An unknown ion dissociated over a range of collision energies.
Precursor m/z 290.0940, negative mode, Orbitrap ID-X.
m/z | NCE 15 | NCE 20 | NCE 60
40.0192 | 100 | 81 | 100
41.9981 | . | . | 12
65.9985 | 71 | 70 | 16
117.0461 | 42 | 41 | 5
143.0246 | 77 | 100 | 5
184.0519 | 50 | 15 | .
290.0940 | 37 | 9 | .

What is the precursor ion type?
[M-H]-
Q: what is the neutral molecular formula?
C17H13N3O2
Compound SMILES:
N#Cc1cccc(NC(=O)C2=NOC(c3ccccc3)C2)c1
